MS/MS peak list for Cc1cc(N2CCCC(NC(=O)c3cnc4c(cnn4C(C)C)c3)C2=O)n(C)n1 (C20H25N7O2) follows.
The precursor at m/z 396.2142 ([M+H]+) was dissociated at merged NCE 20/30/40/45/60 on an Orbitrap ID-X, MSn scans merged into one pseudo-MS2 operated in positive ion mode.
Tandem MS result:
strong (>30%): 146.0348 [C7H4N3O+] 166.1338 [C9H16N3+] 118.0399 [C6H4N3+] 64.0181 [C4H2N+] 188.0818 [C10H10N3O+] 151.1103 [C8H13N3+] 164.1182 [C9H14N3+]
medium (5-30%): 136.0504 [C6H6N3O+] 150.1025 [C8H12N3+] 63.0229 [C5H3+] 146.0458 122.0712 [C6H8N3+] 123.0790 [C6H9N3+] 82.0525 [C4H6N2+] 91.0290 [C5H3N2+] 119.0602 [C7H7N2+] 108.0556 [C5H6N3+] 67.0290 70.0651 [C4H8N+] 95.0603 [C5H7N2+]
